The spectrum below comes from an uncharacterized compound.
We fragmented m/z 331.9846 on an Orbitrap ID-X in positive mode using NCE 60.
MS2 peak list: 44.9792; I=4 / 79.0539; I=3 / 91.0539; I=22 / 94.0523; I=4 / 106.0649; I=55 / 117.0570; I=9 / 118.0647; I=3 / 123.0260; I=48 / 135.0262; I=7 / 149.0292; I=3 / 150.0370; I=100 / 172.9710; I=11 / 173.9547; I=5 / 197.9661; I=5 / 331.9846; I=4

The [M+H]+ assignment implies a neutral mass of 331.9846 - 1.0073 = 330.9773 Da.
Allowing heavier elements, C14H10BrN3S fits at -1.7 ppm (RDBE 11).
Diagnostic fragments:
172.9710 C5H6BrN2+, loss of C9H5NS
94.0523 C5H6N2+, loss of C9H5BrNS
79.0539 C6H7+, loss of C8H4BrN3S
Annotation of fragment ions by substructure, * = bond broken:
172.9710 *Nc1ccc(Br)cn1
94.0523 *Nc1ccc(*)cn1
79.0539 *c1ccccc1
Here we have 5-BROMO-N-(4-PHENYL-1,3-THIAZOL-2-YL)PYRIDIN-2-AMINE, C14H10BrN3S, whose SMILES is Brc1ccc(Nc2nc(-c3ccccc3)cs2)nc1.
